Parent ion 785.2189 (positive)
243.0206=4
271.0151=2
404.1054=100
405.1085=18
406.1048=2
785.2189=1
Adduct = [2M+Na]+
Formula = C20H19N3O3S
Smiles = C(NC(=O)c1nc(-c2cccs2)oc1C)C(=O)N1CCCc2ccccc21
Instrument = Bruker timsTOF Pro 2
Collision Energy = 20/40/60 eV combined
Ccs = 281.9
